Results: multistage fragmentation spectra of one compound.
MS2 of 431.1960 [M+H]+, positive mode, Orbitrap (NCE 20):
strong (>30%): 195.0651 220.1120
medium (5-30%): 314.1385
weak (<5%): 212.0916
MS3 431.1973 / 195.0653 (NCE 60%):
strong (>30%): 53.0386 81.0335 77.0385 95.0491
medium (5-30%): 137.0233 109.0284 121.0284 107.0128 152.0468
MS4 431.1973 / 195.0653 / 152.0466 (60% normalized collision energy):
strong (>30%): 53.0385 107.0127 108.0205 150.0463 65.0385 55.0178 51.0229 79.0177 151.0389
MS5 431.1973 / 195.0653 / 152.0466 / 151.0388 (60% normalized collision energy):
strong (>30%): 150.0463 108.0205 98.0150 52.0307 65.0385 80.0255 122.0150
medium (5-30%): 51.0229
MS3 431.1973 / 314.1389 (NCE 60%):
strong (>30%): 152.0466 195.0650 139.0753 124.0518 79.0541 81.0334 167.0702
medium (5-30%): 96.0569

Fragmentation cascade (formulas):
C26H27N2O4+, minus C16H16N2 gives C10H11O4+, minus C2H3O gives C8H8O3+, minus H gives C8H7O3+
C26H27N2O4+, minus C8H7N gives C18H20NO4+
Best-fit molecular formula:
C26H26N2O4
Molecule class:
Organoheterocyclic compounds / Indoles and derivatives
Deduced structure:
N(CC(c1ccccc1)c1c[nH]c2ccccc12)C(=O)c1cc(OC)c(OC)c(OC)c1
